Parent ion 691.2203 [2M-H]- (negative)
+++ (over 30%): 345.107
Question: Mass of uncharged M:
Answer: 346.1140
Question: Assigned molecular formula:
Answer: C15H17F3N2O4
Question: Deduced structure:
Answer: CC(C)(CC(=O)Nc1ccc(C(=O)NCC(F)(F)F)cc1)C(=O)O
Question: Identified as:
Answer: 2,2-dimethyl-3-({4-[(2,2,2-trifluoroethyl)carbamoyl]phenyl}carbamoyl)propanoic acid
Question: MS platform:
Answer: Bruker timsTOF Pro 2
Question: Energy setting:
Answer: 20 eV
Question: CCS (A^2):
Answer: 240.5
